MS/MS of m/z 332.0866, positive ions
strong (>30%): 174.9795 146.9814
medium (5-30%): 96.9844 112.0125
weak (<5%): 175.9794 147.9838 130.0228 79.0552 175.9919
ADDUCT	[M+H]+
NEUTRAL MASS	331.0787
FORMULA	C15H16ClF2NO3
FRAGMENTS	146.9814 C6H2ClF2+; 112.0125 C6H2F2+
SMILES	O=C(O)CC1CCCN(C(=O)c2cc(F)c(F)cc2Cl)CC1
INSTRUMENT	Bruker timsTOF Pro 2
COLLISION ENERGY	60 eV
CCS	167.8
